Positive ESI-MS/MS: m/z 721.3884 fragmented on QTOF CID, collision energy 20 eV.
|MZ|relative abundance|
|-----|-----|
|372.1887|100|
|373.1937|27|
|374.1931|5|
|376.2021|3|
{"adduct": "[2M+Na]+", "formula": "C18H27N3O4"}
